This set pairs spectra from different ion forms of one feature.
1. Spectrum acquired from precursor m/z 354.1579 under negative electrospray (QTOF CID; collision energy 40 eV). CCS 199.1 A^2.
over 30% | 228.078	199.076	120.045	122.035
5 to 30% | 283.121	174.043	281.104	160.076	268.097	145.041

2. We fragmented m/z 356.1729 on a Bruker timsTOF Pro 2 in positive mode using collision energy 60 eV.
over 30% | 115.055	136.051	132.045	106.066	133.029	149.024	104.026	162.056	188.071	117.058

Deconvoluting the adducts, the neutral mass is 355.1652 from 354.1579 as [M-H]-; 355.1656 from 356.1729 as [M+H]+.
1. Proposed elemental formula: C18H21N5O3
2. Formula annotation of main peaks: from the [M+H]+ precursor, 136.051 C6H6N3O+, 133.029 C8H5O2+, 132.045 C8H6NO+, 106.066 C7H8N+, 104.026 C5H2N3+
3. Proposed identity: N1-cyclopropyl-N3-{5-methyl-1-[(methylcarbamoyl)methyl]-1H-pyrazol-3-yl}benzene-1,3-dicarboxamide
4. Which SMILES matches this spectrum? O=C(NC1CC1)c1cccc(C(=O)Nc2cc(C)n(CC(=O)NC)n2)c1
